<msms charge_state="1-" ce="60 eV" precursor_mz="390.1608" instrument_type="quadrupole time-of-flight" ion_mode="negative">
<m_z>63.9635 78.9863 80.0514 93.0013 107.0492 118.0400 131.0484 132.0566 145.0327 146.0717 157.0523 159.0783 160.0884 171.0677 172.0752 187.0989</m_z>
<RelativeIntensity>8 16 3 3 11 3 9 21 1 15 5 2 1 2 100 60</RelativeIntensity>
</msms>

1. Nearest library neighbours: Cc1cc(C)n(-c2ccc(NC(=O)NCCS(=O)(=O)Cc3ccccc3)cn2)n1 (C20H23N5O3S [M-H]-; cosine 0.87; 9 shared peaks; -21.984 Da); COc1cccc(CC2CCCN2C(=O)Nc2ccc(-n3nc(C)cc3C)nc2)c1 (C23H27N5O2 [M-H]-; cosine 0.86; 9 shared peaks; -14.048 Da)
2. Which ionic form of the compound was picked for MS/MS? [M-H]-
3. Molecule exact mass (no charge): 391.1678
4. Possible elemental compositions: C18H25N5O3S (+0.7 ppm), C15H23F6N3O2 (-3.5 ppm), C23H22FN3O2 (-3.9 ppm), C10H30ClN9OS2 (-5.8 ppm), C17H28Cl2FN5 (-6.4 ppm); 100 CHNOPSFCl formulas within 10 ppm
5. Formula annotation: C18H25N5O3S
6. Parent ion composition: C18H24N5O3S-
7. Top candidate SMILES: c1(NC(=O)N2CCCCC2CS(C)(=O)=O)ccc(-n2nc(C)cc2C)nc1
